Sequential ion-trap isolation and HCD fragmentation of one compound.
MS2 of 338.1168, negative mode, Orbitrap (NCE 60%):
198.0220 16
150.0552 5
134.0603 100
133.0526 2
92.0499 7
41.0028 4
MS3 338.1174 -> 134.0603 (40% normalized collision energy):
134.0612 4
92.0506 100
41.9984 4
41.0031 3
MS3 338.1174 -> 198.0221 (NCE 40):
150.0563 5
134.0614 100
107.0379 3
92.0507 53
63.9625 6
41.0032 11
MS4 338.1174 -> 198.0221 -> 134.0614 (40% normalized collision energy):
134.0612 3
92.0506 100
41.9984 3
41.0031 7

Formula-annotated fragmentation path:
C15H20N3O4S- -(C7H12N2O3S)-> C8H8NO-
C15H20N3O4S- -(C7H12N2O)-> C8H8NO3S- -(O2S)-> C8H8NO-
- In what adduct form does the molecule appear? [M-H]-
- Deduce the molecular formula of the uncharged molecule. C15H21N3O4S
- Report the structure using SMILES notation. CC(=O)Nc1ccc(S(=O)(=O)NNC(=O)C2CCCCC2)cc1
